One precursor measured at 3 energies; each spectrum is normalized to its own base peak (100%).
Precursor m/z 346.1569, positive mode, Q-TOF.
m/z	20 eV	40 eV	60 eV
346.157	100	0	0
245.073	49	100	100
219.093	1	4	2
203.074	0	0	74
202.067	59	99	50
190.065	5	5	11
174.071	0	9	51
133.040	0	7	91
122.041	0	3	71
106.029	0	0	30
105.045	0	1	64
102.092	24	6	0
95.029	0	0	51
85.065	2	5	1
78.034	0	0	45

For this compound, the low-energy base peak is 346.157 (C18H21FN3O3+) and the high-energy base peak is 245.073 (C13H10FN2O2+).
Adduct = [M+H]+
Fragments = 245.073 C13H10FN2O2+, 203.074 C12H10FNO+, 202.067 C12H9FNO+, 174.071 C11H9FN+, 106.029 C6H4NO+, 105.045 C6H5N2+, 102.092 C5H12NO+, 95.029 C6H4F+
Formula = C18H20FN3O3
Smiles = O=C(NCc1ccc(Oc2ccc(F)cc2)nc1)NCC1CCOC1
